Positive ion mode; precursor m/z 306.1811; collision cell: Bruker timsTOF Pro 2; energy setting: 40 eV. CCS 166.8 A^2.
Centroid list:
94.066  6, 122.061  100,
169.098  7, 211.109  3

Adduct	[M+H]+
Neutral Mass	305.1739
Formula	C16H23N3O3
Smiles	O=C(c1c(C)ccn1C)N1CCC2OCCN(C(C)=O)C2C1
